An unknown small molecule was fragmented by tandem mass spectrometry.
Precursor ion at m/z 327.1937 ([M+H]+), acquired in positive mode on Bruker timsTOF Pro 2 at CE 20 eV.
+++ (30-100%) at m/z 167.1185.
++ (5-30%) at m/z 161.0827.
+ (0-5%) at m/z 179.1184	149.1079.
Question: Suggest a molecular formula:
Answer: C17H22N6O
Question: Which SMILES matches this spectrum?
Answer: C1(CNc2[nH]nc(C3CC3)c2C#N)CCOC1c1cnn(CC)c1
